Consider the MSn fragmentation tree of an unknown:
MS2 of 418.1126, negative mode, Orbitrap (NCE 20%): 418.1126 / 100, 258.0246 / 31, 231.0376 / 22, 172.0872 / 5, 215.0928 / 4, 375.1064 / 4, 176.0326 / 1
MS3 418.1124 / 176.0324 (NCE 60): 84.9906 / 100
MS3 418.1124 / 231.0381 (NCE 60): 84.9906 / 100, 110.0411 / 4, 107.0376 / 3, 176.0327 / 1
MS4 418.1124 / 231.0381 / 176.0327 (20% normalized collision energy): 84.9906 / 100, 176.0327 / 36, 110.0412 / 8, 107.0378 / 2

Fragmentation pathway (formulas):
C19H15F3N5O3-, minus C12H10N4O2 gives C7H5F3NO-
{"adduct": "[M-H]-", "formula": "C19H16F3N5O3", "smiles": "O=C(Cn1nc(-c2cccnc2)n(C2CC2)c1=O)Nc1ccc(OC(F)(F)F)cc1"}
